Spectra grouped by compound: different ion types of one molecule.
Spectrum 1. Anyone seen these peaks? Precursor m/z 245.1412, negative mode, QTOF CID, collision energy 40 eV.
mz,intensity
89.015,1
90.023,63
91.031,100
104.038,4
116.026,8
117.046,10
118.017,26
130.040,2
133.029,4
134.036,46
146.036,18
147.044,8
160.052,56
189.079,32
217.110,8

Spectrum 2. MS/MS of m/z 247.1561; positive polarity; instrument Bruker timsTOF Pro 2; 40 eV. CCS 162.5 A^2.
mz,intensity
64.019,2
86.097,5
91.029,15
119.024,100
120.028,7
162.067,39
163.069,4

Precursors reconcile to 246.1485 from 245.1412 as [M-H]-, 246.1488 from 247.1561 as [M+H]+.
formula: C13H18N4O
fragments: from the [M+H]+ precursor, 162.067 C8H8N3O+, 119.024 C6H3N2O+, 91.029 C5H3N2+, 86.097 C5H12N+
name: 4-cyano-N-{2-[cyclopropyl(ethyl)amino]ethyl}-1H-pyrrole-2-carboxamide
smiles: CCN(CCNC(=O)c1cc(C#N)c[nH]1)C1CC1
